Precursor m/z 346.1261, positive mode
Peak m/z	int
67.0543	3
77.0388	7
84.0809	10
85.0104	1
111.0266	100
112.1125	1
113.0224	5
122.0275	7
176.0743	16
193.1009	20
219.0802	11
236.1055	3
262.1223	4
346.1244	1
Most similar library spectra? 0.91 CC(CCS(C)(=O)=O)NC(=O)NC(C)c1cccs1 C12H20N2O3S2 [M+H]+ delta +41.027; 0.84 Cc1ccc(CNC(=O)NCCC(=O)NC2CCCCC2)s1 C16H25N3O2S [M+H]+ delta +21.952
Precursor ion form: [M+H]+
Give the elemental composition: C14H23N3O3S2
Elemental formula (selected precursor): C14H24N3O3S2+
Q: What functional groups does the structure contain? sulfonamide; urea; piperidine; thiophene
Structural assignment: CCS(=O)(=O)N1CCC(NC(=O)NC(C)c2cccs2)CC1
Instrument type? Bruker timsTOF Pro 2
Energy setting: 20/40/60 eV combined
Collision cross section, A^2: 174.0
